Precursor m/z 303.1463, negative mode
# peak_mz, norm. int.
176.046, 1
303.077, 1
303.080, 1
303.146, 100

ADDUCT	[M-H]-
FORMULA	C15H20N4O3
PRECURSOR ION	C15H19N4O3-
SMILES	CC1CCN(C(=O)C(=O)N2CCc3c(nc[nH]c3=O)C2)CC1
INSTRUMENT	Orbitrap ID-X
COLLISION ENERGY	20% (normalized)
